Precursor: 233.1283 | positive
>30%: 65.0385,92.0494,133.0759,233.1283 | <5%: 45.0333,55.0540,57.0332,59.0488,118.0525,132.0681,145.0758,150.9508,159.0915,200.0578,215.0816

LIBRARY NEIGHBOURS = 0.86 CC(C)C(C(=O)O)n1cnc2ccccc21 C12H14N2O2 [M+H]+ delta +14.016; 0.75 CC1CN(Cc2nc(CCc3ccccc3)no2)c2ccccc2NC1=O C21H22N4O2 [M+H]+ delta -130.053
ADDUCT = [M+H]+
NEUTRAL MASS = 232.1212
FORMULA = C13H16N2O2
SMILES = c1cccc2nc(C)n(C(C(=O)O)C(C)C)c12
INSTRUMENT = Orbitrap ID-X, MSn scans merged into one pseudo-MS2
COLLISION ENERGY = merged NCE 20/40/45/60
